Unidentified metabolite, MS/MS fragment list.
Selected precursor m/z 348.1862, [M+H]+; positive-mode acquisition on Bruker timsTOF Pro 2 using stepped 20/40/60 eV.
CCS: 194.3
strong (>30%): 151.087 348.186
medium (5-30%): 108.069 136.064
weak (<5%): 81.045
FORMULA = C17H25N5OS
NAME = N-[5-(cyclohexylmethyl)-1,3,4-thiadiazol-2-yl]-1-methyl-5-(propan-2-yl)-1H-pyrazole-3-carboxamide
SMILES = CC(C)c1cc(C(=O)Nc2nnc(CC3CCCCC3)s2)nn1C
